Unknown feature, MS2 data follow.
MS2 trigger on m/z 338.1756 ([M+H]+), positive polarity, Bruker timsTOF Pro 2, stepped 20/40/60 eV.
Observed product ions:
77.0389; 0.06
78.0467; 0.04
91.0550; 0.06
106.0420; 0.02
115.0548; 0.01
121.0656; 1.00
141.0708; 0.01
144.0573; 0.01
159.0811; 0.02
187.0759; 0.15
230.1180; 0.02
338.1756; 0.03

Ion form [M+H]+; neutral M computed as 338.1756 - 1.0073 = 337.1683.
Formula: C21H23NO3, +1.6 ppm, RDBE 11 (one of 35 candidates at 10 ppm).
Taking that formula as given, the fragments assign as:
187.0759 C12H11O2+, loss of C9H13NO
121.0656 C8H9O+, loss of C13H15NO2; methoxybenzyl
91.0550 C7H7+, loss of C14H17NO3; benzyl/tropylium
78.0467 C6H6+, loss of C15H18NO3
77.0389 C6H5+, loss of C15H19NO3; phenyl
These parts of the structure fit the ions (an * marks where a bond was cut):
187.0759 *C(=O)C1CC12CCOc1ccccc12
121.0656 *Cc1ccc(OC)cc1
91.0550 *Cc1ccc(*)cc1
Match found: C21H23NO3 / COc1ccc(CN(C)C(=O)C2CC23CCOc2ccccc23)cc1
